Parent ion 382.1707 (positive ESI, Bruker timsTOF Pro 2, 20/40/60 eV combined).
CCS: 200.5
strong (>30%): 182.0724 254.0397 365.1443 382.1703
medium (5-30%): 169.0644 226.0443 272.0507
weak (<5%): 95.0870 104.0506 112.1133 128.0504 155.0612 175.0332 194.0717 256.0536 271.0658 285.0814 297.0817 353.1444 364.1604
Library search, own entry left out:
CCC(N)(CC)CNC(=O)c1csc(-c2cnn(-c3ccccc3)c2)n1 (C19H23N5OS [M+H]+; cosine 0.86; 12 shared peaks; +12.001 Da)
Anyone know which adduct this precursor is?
[M+H]+
Chemical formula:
C20H23N5OS
Which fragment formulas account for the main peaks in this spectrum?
365.1443 C20H21N4OS+, 297.0817 C15H13N4OS+, 256.0536 C13H10N3OS+, 254.0397 C13H8N3OS+, 226.0443 C12H8N3S+
double_bond_equivalents:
12
Suggested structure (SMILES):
CC(N)C1CCCN(C(=O)c2csc(-c3cnn(-c4ccccc4)c3)n2)C1
